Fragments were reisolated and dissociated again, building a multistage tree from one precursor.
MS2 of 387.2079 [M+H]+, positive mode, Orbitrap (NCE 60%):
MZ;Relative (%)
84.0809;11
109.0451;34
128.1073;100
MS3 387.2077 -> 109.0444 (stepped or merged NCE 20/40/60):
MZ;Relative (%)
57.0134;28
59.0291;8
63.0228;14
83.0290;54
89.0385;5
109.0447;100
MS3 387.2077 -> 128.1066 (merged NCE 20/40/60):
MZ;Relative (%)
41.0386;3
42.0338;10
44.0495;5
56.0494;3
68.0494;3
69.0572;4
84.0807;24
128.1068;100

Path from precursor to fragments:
C22H28FN2O3+ -(C15H22N2O3)-> C7H6F+
C22H28FN2O3+ -(C15H14FNO2)-> C7H14NO+
Anyone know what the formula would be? C22H27FN2O3. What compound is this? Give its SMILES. CC(C)(C(=O)NCc1ccc(OCc2cccc(F)c2)cc1)N1CCOCC1.
